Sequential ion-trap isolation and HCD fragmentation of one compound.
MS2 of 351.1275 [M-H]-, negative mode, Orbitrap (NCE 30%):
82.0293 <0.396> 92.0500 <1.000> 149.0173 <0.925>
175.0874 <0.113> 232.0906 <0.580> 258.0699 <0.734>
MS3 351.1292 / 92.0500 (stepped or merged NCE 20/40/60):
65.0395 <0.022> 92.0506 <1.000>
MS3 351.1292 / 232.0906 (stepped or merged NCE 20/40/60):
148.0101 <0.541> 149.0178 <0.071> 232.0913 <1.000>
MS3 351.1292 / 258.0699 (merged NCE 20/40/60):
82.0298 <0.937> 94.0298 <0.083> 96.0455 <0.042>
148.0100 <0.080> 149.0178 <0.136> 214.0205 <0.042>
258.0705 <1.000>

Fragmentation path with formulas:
C19H19N4OS-, minus C13H13N3OS gives C6H6N-
C19H19N4OS-, minus C7H5NO gives C12H14N3S-
C19H19N4OS-, minus C6H7N gives C13H12N3OS-
Question: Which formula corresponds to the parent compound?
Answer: C19H20N4OS
Question: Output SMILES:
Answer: O=C(CN1CCN(c2nc3ccccc3s2)CC1)Nc1ccccc1
